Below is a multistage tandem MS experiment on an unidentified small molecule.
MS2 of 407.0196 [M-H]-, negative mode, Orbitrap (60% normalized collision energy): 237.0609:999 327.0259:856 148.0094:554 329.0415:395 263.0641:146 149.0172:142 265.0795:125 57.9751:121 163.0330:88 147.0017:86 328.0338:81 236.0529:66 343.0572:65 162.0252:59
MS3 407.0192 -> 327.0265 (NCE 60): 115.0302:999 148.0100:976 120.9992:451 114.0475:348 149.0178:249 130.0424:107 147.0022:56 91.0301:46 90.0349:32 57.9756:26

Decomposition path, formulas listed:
C17H15N2O4S3- -(CH4O2S)-> C16H11N2O2S2-
formula: C17H16N2O4S3
smiles: CS(=O)(=O)c1nc2ccc(NS(=O)(=O)c3ccc4c(c3)CCC4)cc2s1
